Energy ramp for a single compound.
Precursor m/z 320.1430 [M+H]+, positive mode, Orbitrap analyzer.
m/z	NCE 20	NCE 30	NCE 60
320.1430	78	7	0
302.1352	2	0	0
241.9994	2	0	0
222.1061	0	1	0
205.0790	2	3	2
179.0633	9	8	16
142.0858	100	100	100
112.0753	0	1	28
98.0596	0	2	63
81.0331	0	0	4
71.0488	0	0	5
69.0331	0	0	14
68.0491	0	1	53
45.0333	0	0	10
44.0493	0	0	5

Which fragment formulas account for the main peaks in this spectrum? 179.0633 C9H11N2S+; 142.0858 C7H12NO2+; 112.0753 C6H10NO+; 98.0596 C5H8NO+; 69.0331 C4H5O+; 68.0491 C4H6N+; 45.0333 C2H5O+
Empirical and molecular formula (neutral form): C16H21N3O2S
Annotation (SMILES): c1(-c2c(C)nn(CCNC(=O)C3CCOC3)c2C)cccs1
